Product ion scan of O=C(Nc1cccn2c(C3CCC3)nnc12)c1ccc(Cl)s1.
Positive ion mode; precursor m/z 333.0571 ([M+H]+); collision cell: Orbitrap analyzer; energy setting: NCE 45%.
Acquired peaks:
mz=144.951 int=100 (C5H2ClOS+)
mz=233.988 int=27
mz=234.996 int=5
mz=252.046 int=49
mz=253.066 int=5
mz=280.077 int=7 (C15H12N4S+)
mz=287.015 int=14 (C13H8ClN4S+)
mz=305.026 int=10 (C13H10ClN4OS+)
